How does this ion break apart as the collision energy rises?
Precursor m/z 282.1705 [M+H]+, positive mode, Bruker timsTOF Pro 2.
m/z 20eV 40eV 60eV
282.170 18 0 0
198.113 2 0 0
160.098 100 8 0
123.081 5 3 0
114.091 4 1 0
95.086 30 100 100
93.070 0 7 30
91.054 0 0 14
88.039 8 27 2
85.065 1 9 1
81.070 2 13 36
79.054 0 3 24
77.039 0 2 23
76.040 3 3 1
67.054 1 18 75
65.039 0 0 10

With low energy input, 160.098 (C7H14NO3+) is the prominent product ion; with high energy input, 95.086 (C7H11+) is.
Formula	C15H23NO4
Smiles	O=C(O)CN(C(=O)CC1=CCCCC1)C1CCOCC1
